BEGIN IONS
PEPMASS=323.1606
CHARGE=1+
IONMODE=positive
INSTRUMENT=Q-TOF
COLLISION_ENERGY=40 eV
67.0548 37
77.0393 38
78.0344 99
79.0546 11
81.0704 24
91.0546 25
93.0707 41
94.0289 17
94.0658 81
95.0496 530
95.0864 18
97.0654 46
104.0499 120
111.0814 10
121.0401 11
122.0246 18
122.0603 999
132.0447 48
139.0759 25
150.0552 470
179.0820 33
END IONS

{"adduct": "[M+H]+", "formula": "C16H22N2O5", "smiles": "CCOc1cccnc1C(=O)NCC(C(=O)O)C1CCOCC1"}
